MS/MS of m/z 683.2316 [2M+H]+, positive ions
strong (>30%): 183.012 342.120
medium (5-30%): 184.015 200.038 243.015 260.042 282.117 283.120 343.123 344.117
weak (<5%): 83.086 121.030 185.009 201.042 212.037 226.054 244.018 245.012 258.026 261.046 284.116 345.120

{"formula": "C16H23NO3S2", "precursor_ion": "C32H47N2O6S4+", "smiles": "C1CSC(CC)(CC)CN1C(=O)c1ccc(S(C)(=O)=O)cc1", "instrument": "Bruker timsTOF Pro 2", "collision_energy": "60 eV", "ccs": "254.4"}
